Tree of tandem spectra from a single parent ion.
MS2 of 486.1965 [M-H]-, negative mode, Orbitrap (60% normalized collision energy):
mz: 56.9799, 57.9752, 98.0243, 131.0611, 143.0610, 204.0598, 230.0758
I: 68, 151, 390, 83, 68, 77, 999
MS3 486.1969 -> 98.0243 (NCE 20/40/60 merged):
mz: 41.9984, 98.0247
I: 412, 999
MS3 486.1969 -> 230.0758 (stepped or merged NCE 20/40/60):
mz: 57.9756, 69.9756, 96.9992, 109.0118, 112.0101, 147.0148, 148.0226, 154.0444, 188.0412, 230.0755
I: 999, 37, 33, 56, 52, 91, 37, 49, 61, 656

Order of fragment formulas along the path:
C27H28N5O2S- -(C23H24N4S)-> C4H4NO2-
C27H28N5O2S- -(C15H16N2O2)-> C12H12N3S-
Top-ranked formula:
C27H29N5O2S
Suggested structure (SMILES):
Cc1ccc2[nH]cc(CCNC(=O)CCC(=O)N3CCSc4c3c(C)nn4-c3ccccc3)c2c1
